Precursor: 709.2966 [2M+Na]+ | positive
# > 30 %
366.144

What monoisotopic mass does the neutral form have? 343.1532
Molecular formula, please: C18H21N3O4
Instrument: Bruker timsTOF Pro 2
Collision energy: 40 eV
Collision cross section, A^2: 248.3
